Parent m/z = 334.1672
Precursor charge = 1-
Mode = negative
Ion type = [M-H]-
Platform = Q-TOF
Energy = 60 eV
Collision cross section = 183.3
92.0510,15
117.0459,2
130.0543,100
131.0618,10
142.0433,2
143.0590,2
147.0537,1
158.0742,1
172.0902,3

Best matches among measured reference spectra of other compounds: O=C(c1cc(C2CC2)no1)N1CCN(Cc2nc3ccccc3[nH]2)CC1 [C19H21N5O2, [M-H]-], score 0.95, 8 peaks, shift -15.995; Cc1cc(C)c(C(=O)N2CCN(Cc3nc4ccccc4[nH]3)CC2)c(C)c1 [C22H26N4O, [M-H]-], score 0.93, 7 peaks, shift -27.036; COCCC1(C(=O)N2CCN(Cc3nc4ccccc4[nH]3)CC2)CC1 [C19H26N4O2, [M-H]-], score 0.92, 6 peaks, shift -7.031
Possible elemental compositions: C19H21N5O (-0.4 ppm), C18H25NO5 (+3.6 ppm), C16H27F2NO2S (+4.2 ppm); 26 CHNOPSFCl formulas within 10 ppm
What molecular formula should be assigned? C19H21N5O
Annotated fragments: 131.0618 C8H7N2-; 130.0543 C8H6N2-; 92.0510 C6H6N-
Putative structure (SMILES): Cc1cncc(C(=O)N2CCN(Cc3nc4ccccc4[nH]3)CC2)c1
